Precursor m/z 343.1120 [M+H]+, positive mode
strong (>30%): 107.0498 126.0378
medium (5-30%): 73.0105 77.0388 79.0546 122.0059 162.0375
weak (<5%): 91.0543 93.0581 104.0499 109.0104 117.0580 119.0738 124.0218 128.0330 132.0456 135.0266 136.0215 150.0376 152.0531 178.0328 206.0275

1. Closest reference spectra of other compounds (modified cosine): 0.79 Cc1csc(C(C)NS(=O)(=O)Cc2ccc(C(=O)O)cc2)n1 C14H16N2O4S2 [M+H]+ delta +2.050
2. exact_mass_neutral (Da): 342.1038
3. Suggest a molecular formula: C18H18N2O3S
4. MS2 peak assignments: 162.0375 C9H8NS+; 122.0059 C6H4NS+; 107.0498 C7H7O+; 77.0388 C6H5+; 73.0105 C3H5S+
5. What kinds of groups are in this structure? amide, lactam, phenol, thioether, benzene ring
6. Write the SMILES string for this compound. CC1Sc2ccc(C(=O)N(C)Cc3ccc(O)cc3)cc2NC1=O
7. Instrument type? Bruker timsTOF Pro 2
8. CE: 60 eV
9. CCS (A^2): 186.6
